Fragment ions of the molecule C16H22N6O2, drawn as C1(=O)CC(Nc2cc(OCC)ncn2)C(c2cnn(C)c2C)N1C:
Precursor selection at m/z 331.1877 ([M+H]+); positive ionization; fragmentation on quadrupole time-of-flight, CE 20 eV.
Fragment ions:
Intense [over 30%]: [300.146 [C15H18N5O2+],331.188 [C16H23N6O2+]]
Moderate [5 to 30%]: [140.082 [C6H10N3O+],192.114 [C10H14N3O+],207.088 [C9H11N4O2+],235.119 [C11H15N4O2+],272.114 [C13H14N5O2+]]
Faint [up to 5%]: [176.046 [C8H6N3O2+],244.121 [C12H14N5O+]]
